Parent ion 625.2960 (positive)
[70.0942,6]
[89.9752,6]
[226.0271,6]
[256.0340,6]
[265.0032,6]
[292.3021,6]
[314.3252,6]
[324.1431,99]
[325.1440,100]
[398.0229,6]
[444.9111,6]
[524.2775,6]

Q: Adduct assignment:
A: [2M+Na]+
Q: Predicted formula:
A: C15H19N5O2
Q: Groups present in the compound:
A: amide
Q: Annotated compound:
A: 3-methyl-N-[(1S,3R)-3-[(5-methyl-1,3,4-oxadiazol-2-yl)methyl]cyclopentyl]pyridazine-4-carboxamide
Q: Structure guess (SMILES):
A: Cc1nnc(CC2CCC(NC(=O)c3ccnnc3C)C2)o1
Q: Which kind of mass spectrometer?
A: Bruker timsTOF Pro 2
Q: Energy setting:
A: 20 eV
Q: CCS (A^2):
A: 245.5
